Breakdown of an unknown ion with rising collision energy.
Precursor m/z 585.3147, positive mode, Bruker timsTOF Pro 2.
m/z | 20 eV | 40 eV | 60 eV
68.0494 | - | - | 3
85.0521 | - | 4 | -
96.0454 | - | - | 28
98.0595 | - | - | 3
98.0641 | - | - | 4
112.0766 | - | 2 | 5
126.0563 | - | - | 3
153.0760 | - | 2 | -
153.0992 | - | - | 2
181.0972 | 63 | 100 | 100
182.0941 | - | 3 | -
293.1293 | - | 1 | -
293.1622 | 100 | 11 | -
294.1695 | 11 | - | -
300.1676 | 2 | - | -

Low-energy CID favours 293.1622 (C14H21N4O3+), whereas high-energy CID favours 181.0972 (C9H13N2O2+).
1. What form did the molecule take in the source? [2M+H]+
2. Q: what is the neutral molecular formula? C14H20N4O3
3. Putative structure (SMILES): Cc1cc(CN2CCOCC2c2nnc(C(C)C)o2)on1
4. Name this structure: 4-[(3-methyl-1,2-oxazol-5-yl)methyl]-3-[5-(propan-2-yl)-1,3,4-oxadiazol-2-yl]morpholine
